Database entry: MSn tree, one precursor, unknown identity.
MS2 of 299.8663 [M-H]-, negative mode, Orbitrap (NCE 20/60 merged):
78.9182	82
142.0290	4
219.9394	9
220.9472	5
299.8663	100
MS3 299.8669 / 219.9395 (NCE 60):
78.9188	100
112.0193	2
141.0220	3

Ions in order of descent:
C9H4Br2NO-, minus BrH gives C9H3BrNO-
Deduce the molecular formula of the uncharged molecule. C9H5Br2NO. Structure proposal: Brc1cc2[nH]cc(C=O)c2cc1Br. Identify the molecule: 5,6-Dibromo-1H-indole-3-carbaldehyde.
